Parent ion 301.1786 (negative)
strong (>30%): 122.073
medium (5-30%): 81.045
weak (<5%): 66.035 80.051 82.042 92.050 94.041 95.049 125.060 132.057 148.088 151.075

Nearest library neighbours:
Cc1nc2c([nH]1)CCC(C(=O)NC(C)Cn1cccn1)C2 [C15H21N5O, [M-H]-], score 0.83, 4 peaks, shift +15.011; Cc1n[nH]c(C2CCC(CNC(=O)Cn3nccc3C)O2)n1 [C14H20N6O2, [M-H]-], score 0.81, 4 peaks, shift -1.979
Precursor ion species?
[M-H]-
What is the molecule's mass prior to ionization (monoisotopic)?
302.1855
Empirical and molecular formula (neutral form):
C15H22N6O
Anyone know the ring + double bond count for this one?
8
Elucidated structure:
COCc1n[nH]c(C2CCCCN2c2cc(C)nc(C)n2)n1
MS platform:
Bruker timsTOF Pro 2
Which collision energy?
60 eV
CCS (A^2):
180.3
